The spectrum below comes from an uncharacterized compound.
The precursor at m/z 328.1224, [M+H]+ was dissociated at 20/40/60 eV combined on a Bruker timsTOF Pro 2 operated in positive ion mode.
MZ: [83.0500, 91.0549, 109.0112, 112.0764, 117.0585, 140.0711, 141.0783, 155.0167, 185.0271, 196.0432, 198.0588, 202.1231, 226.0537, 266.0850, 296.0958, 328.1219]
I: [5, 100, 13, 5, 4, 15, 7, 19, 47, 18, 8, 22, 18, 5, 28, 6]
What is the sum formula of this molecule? C15H21NO5S
Proposed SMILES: COCc1ccccc1S(=O)(=O)N1CCOC2(CCOC2)C1
